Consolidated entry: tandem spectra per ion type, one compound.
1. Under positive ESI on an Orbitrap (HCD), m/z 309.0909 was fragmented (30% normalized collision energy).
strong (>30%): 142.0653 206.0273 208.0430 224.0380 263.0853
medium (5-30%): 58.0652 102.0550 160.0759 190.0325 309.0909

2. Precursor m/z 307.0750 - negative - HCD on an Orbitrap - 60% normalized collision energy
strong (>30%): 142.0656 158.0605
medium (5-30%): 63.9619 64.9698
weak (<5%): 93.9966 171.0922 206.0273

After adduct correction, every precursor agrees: 308.0836 from 309.0909 as [M+H]+, 308.0823 from 307.0750 as [M-H]-.
1. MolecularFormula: C14H16N2O4S
2. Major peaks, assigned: from the [M-H]- precursor, 142.0656 C10H8N-; 64.9698 HO2S-; 63.9619 O2S-
3. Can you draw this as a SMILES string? Cc1cc(S(=O)(=O)N(C)C(C)C(=O)O)c2ncccc2c1
